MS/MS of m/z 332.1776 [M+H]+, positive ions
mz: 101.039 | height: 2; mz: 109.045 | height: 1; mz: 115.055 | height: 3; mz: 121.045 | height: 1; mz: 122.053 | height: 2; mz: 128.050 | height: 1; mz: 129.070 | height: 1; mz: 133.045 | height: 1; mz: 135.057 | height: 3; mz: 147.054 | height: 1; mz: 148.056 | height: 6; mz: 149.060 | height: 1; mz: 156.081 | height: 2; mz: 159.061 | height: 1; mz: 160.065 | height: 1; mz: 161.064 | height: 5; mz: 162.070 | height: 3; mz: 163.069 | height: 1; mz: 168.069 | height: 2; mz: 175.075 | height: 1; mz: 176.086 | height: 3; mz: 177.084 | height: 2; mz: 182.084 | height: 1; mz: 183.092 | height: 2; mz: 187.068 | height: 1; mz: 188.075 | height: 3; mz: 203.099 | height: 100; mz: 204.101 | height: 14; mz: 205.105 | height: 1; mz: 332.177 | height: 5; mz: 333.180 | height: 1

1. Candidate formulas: C11H22FN9S (+0.1 ppm), C18H22FN3O2 (+2.2 ppm), C9H26ClN7O4 (-9.5 ppm); 36 CHNOPSFCl formulas within 10 ppm
2. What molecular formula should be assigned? C18H22FN3O2
3. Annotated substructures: amide; benzene ring; pyrazole; aryl fluoride
4. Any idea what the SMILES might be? Cc1cnn(-c2ccc(C(C)NC(=O)C3CCOCC3)cc2F)c1
5. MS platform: Bruker timsTOF Pro 2
6. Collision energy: 20/40/60 eV combined
7. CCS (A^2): 187.5
